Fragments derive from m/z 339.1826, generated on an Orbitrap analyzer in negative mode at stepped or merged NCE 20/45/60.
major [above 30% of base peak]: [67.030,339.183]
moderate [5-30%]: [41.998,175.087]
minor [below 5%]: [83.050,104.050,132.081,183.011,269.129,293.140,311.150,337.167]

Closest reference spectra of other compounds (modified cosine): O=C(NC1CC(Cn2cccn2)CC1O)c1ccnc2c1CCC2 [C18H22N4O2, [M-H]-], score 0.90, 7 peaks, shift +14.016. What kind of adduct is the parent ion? [M-H]-. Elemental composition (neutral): C19H24N4O2. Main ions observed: 175.087 C10H11N2O-; 67.030 C3H3N2-; 41.998 CNO-. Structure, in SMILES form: O=C(NC1CC(Cn2cccn2)CC1O)c1ccc(C2CCC2)nc1.
